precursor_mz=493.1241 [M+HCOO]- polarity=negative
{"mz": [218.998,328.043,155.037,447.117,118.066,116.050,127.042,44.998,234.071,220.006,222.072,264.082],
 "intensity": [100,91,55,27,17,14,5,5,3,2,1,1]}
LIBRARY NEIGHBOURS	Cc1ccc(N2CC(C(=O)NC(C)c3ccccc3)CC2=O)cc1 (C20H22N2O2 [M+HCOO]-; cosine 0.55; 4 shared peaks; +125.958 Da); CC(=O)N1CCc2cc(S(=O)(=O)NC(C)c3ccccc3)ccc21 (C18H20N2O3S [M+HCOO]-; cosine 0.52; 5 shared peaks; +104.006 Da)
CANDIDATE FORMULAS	C25H21FN2O3S (+0.5 ppm), C16H21F5N2O7 (-2.2 ppm), C21H25F4O2PS (+2.2 ppm), C17H25N2O10P (+2.7 ppm), C19H23F3N2O5S (-4.6 ppm); 152 CHNOPSFCl formulas within 5 ppm
FORMULA	C25H21FN2O3S
PRECURSOR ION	C26H22FN2O5S-
FRAGMENTS	447.117 C25H20FN2O3S-; 118.066 C8H8N-; 116.050 C8H6N-
GROUPS	amide, sulfone, benzene ring, indole, aryl fluoride
SMILES	O=C(CS(=O)(=O)c1cn(Cc2ccc(F)cc2)c2ccccc12)N1CCc2ccccc21
INSTRUMENT	Orbitrap ID-X, MSn scans merged into one pseudo-MS2
COLLISION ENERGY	stepped or merged NCE 15/20/40/60
